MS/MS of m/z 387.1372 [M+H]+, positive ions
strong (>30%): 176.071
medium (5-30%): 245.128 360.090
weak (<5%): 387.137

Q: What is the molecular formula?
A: C20H22N2O4S
Q: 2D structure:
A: CN(C)C(=O)c1cccc(C(=O)NC2CC(S(=O)(=O)c3ccccc3)C2)c1
Q: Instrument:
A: Orbitrap ID-X
Q: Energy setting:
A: NCE 30%
